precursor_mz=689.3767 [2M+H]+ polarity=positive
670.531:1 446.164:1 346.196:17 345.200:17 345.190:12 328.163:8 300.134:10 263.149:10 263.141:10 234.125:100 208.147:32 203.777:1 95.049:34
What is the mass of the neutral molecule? 344.1848. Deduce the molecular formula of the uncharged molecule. C18H24N4O3. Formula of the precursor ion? C36H49N8O6+. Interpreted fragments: 300.134 C16H18N3O3+; 234.125 C12H16N3O2+; 95.049 C6H7O+. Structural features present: amide, lactam, furan, pyrazole. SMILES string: Cn1nccc1C1C(C(=O)NCc2occc2C)CCC(=O)N1CC. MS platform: Bruker timsTOF Pro 2. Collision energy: 40 eV. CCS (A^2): 271.0.
